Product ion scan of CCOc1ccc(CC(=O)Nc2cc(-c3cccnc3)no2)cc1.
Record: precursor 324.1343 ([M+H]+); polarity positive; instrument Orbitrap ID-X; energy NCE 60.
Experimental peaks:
High, >30%: [107.0487 [C7H7O+]	135.0549	105.0443	79.0413 [C5H5N+]	107.0599	117.0443 [C7H5N2+]]
Mid, 5-30%: [135.0800 [C9H11O+]	80.0491 [C5H6N+]	162.0659 [C8H8N3O+]	98.0232	108.0439	144.0552 [C8H6N3+]	42.0336 [C2H4N+]	145.0392 [C8H5N2O+]	163.0498	119.0600 [C7H7N2+]]
